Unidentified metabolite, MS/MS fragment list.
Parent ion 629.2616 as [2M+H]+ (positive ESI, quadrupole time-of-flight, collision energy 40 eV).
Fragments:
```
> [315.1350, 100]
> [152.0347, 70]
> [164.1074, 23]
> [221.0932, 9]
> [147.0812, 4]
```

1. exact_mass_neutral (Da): 314.1267
2. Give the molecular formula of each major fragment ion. 315.1350 C17H19N2O4+, 221.0932 C11H13N2O3+, 164.1074 C10H14NO+, 152.0347 C7H6NO3+, 147.0812 C10H11O+
3. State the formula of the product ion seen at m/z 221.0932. C11H13N2O3+
4. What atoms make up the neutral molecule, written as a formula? C17H18N2O4
5. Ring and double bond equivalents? 10
6. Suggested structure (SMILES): COc1cc(=O)[nH]cc1C(=O)N1CCCC1c1ccc(O)cc1
7. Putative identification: 5-[2-(4-hydroxyphenyl)pyrrolidine-1-carbonyl]-4-methoxy-1,2-dihydropyridin-2-one
